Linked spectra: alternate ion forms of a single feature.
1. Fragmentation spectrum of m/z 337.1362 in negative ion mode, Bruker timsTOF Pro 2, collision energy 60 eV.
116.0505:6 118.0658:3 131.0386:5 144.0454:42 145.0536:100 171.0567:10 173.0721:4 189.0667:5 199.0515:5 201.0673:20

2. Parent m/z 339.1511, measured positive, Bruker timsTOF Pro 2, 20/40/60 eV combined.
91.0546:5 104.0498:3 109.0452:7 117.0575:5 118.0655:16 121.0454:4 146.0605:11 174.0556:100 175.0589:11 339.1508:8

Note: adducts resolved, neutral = 338.1435 from 337.1362 as [M-H]-; 338.1438 from 339.1511 as [M+H]+.
1. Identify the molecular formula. C20H19FN2O2
2. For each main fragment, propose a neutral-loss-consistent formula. from the [M-H]- precursor, 201.0673 C11H9N2O2-; 171.0567 C10H7N2O-; 145.0536 C9H7NO-; 144.0454 C9H6NO-; 116.0505 C8H6N-
3. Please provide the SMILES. O=C1CCc2cc(C(=O)NCC3(c4ccc(F)cc4)CC3)ccc2N1
